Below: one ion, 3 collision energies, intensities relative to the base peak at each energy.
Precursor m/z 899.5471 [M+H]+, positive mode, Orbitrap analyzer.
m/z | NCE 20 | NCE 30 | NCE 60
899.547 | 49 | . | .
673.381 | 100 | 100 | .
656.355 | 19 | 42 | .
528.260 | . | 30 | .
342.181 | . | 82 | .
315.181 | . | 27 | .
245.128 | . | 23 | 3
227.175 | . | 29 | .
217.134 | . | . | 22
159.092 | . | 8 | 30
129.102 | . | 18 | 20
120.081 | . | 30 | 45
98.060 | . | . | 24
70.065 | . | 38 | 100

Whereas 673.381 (C36H49N8O5+) is the most intense fragment under gentle conditions, 70.065 (C4H8N+) prevails under harsh ones.
formula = C48H70N10O7
smiles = NC(=O)C(CCCCN)NC(=O)C(Cc1c[nH]c2ccccc12)NC(=O)C(Cc1ccccc1)NC(=O)C1CCCN1C(=O)C1CCCN1C(=O)C(NC(=O)C(N)CC(C)C)C(C)CC
